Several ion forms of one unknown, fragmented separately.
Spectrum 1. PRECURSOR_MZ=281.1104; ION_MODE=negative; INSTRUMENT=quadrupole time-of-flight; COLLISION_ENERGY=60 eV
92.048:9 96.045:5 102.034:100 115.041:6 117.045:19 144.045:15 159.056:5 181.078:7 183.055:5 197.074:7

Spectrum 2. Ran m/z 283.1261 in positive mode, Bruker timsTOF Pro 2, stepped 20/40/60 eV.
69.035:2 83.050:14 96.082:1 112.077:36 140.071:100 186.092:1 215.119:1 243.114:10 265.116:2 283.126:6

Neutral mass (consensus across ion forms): 282.1177 from 281.1104 as [M-H]-, 282.1188 from 283.1261 as [M+H]+
Question: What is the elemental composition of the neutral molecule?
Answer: C14H16F2N2O2
Question: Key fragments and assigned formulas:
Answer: from the [M+H]+ precursor, 243.114 C14H15N2O2+; 140.071 C7H10NO2+; 112.077 C6H10NO+; 83.050 C5H7O+
Question: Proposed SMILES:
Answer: CC1(C(=O)Nc2ccccc2C(F)F)CCNC(=O)C1
Question: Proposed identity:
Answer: N-[2-(difluoromethyl)phenyl]-4-methyl-2-oxopiperidine-4-carboxamide
